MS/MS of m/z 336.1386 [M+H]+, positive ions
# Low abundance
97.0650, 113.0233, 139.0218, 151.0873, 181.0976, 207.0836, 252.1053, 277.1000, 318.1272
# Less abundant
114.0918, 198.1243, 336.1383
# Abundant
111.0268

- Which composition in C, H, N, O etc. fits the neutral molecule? C16H21N3O3S
- MS2 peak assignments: 252.1053 C13H18NO2S+, 198.1243 C9H16N3O2+, 181.0976 C9H13N2O2+, 114.0918 C6H12NO+, 111.0268 C6H7S+
- Candidate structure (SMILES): Cc1noc(C(NC(=O)C(C)c2ccsc2)C2CCOCC2)n1
- Library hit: N-[(3-methyl-1,2,4-oxadiazol-5-yl)(oxan-4-yl)methyl]-2-(thiophen-3-yl)propanamide
- MS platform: Bruker timsTOF Pro 2
- Which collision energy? 20 eV
- CCS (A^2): 176.2
